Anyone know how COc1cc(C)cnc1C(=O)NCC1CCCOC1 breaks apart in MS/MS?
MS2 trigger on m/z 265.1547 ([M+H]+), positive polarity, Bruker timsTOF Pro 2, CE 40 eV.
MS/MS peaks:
mz_array: [65.039,92.050,122.060,149.071,150.056]
intensity_array: [3,100,16,8,11]
